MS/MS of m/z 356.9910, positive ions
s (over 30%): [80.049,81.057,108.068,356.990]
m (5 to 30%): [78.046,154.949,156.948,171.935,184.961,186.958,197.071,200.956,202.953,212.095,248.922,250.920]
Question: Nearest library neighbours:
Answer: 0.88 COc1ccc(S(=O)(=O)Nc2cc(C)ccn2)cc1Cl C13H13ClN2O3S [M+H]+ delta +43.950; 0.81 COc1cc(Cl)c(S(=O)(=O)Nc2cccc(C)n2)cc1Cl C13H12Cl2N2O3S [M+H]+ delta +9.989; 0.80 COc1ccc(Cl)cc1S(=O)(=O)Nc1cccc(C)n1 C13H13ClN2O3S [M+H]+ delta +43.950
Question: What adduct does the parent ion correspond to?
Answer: [M+H]+
Question: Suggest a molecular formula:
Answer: C13H13BrN2O3S
Question: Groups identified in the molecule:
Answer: methoxy, sulfonamide, benzene ring, pyridine, aryl bromide
Question: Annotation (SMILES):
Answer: COc1cc(S(=O)(=O)Nc2cccc(C)n2)ccc1Br
Question: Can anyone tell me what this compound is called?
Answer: 4-bromo-3-methoxy-N-(6-methylpyridin-2-yl)benzene-1-sulfonamide
Question: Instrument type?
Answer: Bruker timsTOF Pro 2
Question: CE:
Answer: stepped 20/40/60 eV
Question: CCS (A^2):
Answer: 171.6
